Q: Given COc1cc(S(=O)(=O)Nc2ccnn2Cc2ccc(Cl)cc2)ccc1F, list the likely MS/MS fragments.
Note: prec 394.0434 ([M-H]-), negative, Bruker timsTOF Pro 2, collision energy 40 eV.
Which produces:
Big peaks (>30%): 110.0173, 189.0022, 204.0328, 268.0195, 378.0119, 394.0431. Mid-size peaks (5-30%): 125.0417, 173.9790, 174.9871, 205.0655, 234.0248, 314.0503.
Collision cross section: 181.8
